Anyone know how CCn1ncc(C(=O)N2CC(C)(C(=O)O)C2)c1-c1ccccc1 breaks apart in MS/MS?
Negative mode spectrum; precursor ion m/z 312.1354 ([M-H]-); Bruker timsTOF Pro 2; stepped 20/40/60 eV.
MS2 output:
96.0462/46 [C5H6NO-]
115.0554/52
128.0509/68 [C9H6N-]
143.0621/1000 [C9H7N2-]
169.0762/22 [C11H9N2-]
171.0929/492 [C11H11N2-]
268.1457/678 [C16H18N3O-]
312.1355/499 [C17H18N3O3-]
CCS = 179.6
